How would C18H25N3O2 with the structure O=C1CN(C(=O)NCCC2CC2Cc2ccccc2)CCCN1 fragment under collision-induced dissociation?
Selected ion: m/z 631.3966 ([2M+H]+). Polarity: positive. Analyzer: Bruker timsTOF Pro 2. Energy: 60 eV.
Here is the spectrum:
s (> 30 %): 113.0708 [C5H9N2O+] / 115.0869 [C5H11N2O+] / 125.0718 [C6H9N2O+]
m (5–30 %): 87.0907 [C4H11N2+] / 91.0546 [C7H7+] / 141.0660 [C6H9N2O2+] / 170.0920 [C7H12N3O2+] / 202.1245 [C13H16NO+]
